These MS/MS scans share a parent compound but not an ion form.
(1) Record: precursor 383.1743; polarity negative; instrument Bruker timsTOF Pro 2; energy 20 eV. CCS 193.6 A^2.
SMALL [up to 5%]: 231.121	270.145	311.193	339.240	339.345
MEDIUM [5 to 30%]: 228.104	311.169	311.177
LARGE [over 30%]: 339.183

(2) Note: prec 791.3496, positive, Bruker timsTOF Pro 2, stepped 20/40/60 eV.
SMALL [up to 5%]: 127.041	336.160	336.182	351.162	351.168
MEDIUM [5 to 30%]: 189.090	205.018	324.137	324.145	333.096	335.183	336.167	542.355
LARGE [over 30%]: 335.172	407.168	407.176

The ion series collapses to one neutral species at 384.1816 from 383.1743 as [M-H]-, 384.1802 from 791.3496 as [2M+Na]+.
Q: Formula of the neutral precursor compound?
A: C20H24N4O4
Q: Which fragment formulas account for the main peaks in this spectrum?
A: from the [2M+Na]+ precursor, 333.096 C16H14N4NaO3+, 189.090 C12H13O2+
Q: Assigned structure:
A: O=C(O)c1cn(C2CCCN(C(=O)c3ccc(C4CCOCC4)cc3)C2)nn1
